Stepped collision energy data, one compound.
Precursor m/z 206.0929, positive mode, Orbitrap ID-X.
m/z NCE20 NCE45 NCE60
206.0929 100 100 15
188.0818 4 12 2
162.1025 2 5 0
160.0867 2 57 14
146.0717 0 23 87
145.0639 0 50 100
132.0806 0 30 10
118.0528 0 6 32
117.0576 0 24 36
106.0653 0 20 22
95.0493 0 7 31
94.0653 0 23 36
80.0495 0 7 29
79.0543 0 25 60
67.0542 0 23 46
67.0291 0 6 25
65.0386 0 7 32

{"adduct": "[M+H]+", "fragments": "188.0818 C10H10N3O+, 160.0867 C9H10N3+, 146.0717 C8H8N3+", "formula": "C10H11N3O2", "smiles": "CC(C)c1ccnc2cc(C(=O)O)nn12"}
